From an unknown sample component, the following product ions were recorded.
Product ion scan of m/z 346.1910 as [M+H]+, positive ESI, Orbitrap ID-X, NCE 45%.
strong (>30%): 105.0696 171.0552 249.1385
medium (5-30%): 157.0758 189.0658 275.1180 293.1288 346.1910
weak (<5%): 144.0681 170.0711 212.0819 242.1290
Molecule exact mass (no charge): 345.1841
Precursor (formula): C22H24N3O+
Assign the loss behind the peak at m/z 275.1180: C4H9N
What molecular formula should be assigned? C22H23N3O
Annotated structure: Cc1ccccc1Cn1cc(-c2ccncc2)cc1C(=O)NCC1CC1
Compound: N-(CYCLOPROPYLMETHYL)-1-[(2-METHYLPHENYL)METHYL]-4-(PYRIDIN-4-YL)-1H-PYRROLE-2-CARBOXAMIDE
